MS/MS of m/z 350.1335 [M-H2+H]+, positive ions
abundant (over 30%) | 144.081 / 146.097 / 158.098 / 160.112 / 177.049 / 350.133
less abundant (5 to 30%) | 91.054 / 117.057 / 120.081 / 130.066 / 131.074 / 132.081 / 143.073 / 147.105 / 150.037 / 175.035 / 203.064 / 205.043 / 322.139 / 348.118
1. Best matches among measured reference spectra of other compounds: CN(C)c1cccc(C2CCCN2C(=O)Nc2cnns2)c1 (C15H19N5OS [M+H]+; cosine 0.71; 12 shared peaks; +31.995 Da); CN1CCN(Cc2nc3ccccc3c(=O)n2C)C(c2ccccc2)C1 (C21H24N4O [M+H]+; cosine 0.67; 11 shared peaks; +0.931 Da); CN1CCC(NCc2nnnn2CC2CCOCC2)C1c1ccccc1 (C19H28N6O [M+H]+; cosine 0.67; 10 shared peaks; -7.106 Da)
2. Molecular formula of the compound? C20H21N3OS
3. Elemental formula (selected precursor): C20H20N3OS+
4. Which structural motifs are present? amide; aniline nitrogen; nitrile; benzene ring; thiophene
5. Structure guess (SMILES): Cc1ccc2c(c1)CCCN2CC(=O)Nc1sc2c(c1C#N)CCC2
6. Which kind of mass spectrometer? Bruker timsTOF Pro 2
7. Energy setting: stepped 20/40/60 eV
8. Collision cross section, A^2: 183.5
